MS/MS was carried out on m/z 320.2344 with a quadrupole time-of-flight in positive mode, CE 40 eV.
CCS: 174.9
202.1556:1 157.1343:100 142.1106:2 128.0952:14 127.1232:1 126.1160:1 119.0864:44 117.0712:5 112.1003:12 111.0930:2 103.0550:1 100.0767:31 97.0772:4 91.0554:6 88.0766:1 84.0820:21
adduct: [M+H]+
neutral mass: 319.2260
formula: C18H29N3O2
fragments: 157.1343 C8H17N2O+, 128.0952 C6H12N2O+, 119.0864 C9H11+, 100.0767 C5H10NO+, 84.0820 C5H10N+
groups: amide; alcohol; tertiary amine; benzene ring; piperazine
name: 2-[4-(2-hydroxyethyl)piperazin-1-yl]-N-[1-(2-methylphenyl)ethyl]propanamide
smiles: Cc1ccccc1C(C)NC(=O)C(C)N1CCN(CCO)CC1
